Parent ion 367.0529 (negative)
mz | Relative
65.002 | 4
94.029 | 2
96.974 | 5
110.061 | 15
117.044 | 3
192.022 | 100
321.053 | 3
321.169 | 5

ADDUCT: [M-H]-
NEUTRAL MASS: 368.0598
FORMULA: C16H17ClN2O4S
FRAGMENTS: 192.022 C10H7ClNO-; 110.061 C6H8NO-; 65.002 C4HO-
SMILES: CN(C)S(=O)(=O)c1ccc(C(=O)NC2CC2c2ccc(Cl)cc2)o1
INSTRUMENT: Bruker timsTOF Pro 2
COLLISION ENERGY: 20/40/60 eV combined
CCS: 199.5
